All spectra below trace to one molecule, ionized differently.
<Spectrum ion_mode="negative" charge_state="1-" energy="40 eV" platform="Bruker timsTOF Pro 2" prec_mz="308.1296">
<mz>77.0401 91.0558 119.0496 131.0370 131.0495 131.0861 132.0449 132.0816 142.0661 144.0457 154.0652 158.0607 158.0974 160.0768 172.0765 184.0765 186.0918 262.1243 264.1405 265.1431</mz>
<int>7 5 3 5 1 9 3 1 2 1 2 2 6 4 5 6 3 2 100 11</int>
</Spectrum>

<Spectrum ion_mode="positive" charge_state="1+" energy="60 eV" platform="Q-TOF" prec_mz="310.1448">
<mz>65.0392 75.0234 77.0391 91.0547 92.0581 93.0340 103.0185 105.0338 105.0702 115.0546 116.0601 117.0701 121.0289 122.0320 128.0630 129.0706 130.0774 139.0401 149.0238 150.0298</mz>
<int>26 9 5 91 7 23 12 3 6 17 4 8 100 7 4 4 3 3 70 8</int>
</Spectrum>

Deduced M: 309.1369 from 308.1296 as [M-H]-, 309.1375 from 310.1448 as [M+H]+.
1. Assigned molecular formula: C19H19NO3
2. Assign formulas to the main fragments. from the [M+H]+ precursor, 149.0238 C8H5O3+; 121.0289 C7H5O2+; 93.0340 C6H5O+; 91.0547 C7H7+; 65.0392 C5H5+
3. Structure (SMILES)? O=C(O)c1ccc(C(=O)N2CCCC(c3ccccc3)C2)cc1
4. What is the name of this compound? 4-(3-phenylpiperidine-1-carbonyl)benzoic acid
